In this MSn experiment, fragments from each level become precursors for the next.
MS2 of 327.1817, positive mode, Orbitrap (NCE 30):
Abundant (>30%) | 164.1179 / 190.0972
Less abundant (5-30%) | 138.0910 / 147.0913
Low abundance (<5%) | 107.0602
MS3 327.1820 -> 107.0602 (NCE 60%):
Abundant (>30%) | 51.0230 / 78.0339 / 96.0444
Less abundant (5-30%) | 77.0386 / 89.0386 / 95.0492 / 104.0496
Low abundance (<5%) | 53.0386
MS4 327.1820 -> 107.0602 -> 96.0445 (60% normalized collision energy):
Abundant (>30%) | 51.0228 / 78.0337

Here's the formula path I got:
C18H23N4O2+ -(C12H16N2O2)-> C6H7N2+
Adduct: [M+H]+
Formula: C18H22N4O2
Smiles: CCOc1cccc(NC(=O)NC2CCN(c3ccccn3)C2)c1
